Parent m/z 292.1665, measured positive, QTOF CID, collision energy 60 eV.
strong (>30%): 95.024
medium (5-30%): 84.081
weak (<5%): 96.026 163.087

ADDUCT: [M+H]+
CANDIDATE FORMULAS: C15H21N3O3 (+3.2 ppm), C13H23F2N3S (+3.9 ppm), C9H22N7O2P (+6.7 ppm), C10H21F4N3O2 (+7.7 ppm), C12H25N3O3S (-8.4 ppm); 15 CHNOPSFCl formulas within 10 ppm
FORMULA: C15H21N3O3
FRAGMENTS: 95.024 C4H3N2O+; 84.081 C5H10N+
NAME: (2R)-1-(1-cyclopentyl-1H-pyrazole-3-carbonyl)piperidine-2-carboxylic acid
SMILES: O=C(O)C1CCCCN1C(=O)c1ccn(C2CCCC2)n1
